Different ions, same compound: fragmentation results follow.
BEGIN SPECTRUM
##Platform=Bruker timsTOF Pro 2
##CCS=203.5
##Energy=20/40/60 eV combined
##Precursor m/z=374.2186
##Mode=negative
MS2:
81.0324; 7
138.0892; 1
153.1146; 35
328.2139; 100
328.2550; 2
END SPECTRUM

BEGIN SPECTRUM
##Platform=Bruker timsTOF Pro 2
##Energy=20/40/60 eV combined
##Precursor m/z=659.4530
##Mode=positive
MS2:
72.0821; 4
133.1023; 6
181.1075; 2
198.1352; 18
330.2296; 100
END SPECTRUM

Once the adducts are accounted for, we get 329.2204 from 374.2186 as [M+HCOO]-, 329.2229 from 659.4530 as [2M+H]+.
{"formula": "C18H27N5O", "fragments": "from the [M+HCOO]- precursor, 328.2139 C18H26N5O-; 153.1146 C7H13N4-", "smiles": "Cc1cccc(C(C)(C)NC(=O)Nc2cnn(CCN(C)C)c2)c1"}
